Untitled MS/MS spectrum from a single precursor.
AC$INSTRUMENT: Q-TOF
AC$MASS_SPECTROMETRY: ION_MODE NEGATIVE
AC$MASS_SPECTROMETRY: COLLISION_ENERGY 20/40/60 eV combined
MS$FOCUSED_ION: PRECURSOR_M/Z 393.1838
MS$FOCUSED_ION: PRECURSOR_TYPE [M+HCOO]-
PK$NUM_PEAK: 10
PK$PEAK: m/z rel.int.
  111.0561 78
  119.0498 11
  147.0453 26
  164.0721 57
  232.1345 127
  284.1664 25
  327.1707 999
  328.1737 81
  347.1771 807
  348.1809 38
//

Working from [M+HCOO]-: M = 393.1838 - 44.9982 = 348.1856 Da.
41 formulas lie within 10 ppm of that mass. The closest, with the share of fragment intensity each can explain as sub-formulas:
C19H25FN2O3 +1.9 ppm, 100%
C15H24N8S +3.3 ppm, 100%
C17H22F2N6 -5.2 ppm, 100%
Fragments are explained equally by C19H25FN2O3 and C15H24N8S; identified formula C19H25FN2O3 (+1.9 ppm, RDBE 8).
Sub-formulas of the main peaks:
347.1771 C19H24FN2O3-, loss of formic acid from the adduct (CH2O2)
327.1707 C19H23N2O3-, loss of CH3FO2
232.1345 C14H18NO2-, loss of C6H8FNO3
164.0721 C9H10NO2-, loss of C11H16FNO3
111.0561 C5H7N2O-, loss of C15H19FO4
Structure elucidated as NC(=O)C1CC(F)CN1C(=O)CCc1cccc(OC2CCCC2)c1; its formula is C19H25FN2O3.
